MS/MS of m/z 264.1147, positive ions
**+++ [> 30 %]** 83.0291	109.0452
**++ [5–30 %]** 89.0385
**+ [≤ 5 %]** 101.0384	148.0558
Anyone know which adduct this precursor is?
[M+H]+
Neutral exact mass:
263.1070
Formulas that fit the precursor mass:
C5H16ClF2N7O (+0.5 ppm), C13H14FN3O2 (+1.6 ppm), C10H18ClF4N (+3.9 ppm), C8H15ClFN7 (+4.8 ppm), C13H17N3OS (-6.9 ppm); 15 CHNOPSFCl formulas within 10 ppm
What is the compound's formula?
C13H14FN3O2
What's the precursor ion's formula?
C13H15FN3O2+
MS2 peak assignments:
109.0452 C7H6F+; 89.0385 C7H5+
Are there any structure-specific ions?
109.0452 = fluorobenzyl
Connectivity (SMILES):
Cc1cc(NC(=O)N(C)Cc2ccc(F)cc2)no1
MS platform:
Bruker timsTOF Pro 2
Energy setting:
60 eV
Collision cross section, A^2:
154.2
